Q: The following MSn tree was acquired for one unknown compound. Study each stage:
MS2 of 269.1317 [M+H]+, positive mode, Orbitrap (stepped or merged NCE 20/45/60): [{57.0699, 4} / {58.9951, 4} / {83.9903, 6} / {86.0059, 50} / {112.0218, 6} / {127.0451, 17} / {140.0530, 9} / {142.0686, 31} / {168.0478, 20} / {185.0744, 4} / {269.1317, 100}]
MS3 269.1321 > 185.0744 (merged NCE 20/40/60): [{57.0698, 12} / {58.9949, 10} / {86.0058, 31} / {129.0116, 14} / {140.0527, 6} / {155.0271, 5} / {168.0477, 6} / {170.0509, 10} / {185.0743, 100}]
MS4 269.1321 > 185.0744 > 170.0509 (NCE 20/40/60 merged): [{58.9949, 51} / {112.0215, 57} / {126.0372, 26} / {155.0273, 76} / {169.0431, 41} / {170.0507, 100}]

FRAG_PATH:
C13H21N2O2S+ -(C5H8O)-> C8H13N2OS+ -(CH3)-> C7H10N2OS+
{"formula": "C13H20N2O2S", "smiles": "CC(C)(C)c1ncc(C(=O)NCC2CCCO2)s1"}
